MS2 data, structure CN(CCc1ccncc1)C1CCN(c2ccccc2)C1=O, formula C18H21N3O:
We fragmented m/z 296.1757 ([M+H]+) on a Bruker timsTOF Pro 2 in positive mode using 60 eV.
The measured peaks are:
peak             MZ               INTENSITY (%)
--------------------------------------------------
1                160.0765         25
2                132.0815         44
3                130.0652         23
4                117.0578         47
5                106.0653         57
6                104.0502         97
7                77.0389          100
8                72.0810          52
CCS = 166.0
